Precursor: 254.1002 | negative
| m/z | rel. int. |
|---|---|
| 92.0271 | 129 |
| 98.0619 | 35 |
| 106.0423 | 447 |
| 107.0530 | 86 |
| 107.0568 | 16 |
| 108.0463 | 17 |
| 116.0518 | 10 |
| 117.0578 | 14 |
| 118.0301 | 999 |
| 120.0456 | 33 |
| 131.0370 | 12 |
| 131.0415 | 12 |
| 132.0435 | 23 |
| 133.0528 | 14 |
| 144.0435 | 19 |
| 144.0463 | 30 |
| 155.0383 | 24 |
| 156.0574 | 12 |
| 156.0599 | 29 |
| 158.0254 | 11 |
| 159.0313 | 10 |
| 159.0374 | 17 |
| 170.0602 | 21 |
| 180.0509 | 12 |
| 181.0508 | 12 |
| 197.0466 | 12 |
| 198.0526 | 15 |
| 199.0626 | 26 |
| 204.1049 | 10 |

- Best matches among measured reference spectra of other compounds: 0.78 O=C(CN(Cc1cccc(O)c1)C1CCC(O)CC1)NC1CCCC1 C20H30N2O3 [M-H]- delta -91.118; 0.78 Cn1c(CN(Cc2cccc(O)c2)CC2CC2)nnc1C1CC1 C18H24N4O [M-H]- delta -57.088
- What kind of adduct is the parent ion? [M-H]-
- Candidate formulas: C8H21N3O2S2 (-0.2 ppm), C13H15F2NO2 (+1.5 ppm), C8H13N7O3 (-2.0 ppm), C8H18FN3O3S (+8.6 ppm); 15 CHNOPSFCl formulas within 10 ppm
- Suggest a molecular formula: C13H15F2NO2
- Formula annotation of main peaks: 120.0456 C7H6NO-, 118.0301 C7H4NO-, 106.0423 C7H6O-, 98.0619 C5H8NO-, 92.0271 C6H4O-
- How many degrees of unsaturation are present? 6
- Molecular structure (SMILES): CC1C(C(=O)N(C)Cc2cccc(O)c2)C1(F)F
- MS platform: Bruker timsTOF Pro 2
- Energy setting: 60 eV
- Collision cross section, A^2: 159.7
